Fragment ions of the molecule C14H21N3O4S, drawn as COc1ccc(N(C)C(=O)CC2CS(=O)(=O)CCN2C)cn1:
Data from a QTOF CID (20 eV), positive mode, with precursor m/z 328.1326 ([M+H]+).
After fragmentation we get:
+++, above 30% of base peak: 148.044 [C5H10NO2S+], 181.098 [C9H13N2O2+], 328.133 [C14H22N3O4S+]
+, below 5%: 139.088 [C7H11N2O+]
Ion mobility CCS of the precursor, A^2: 179.8
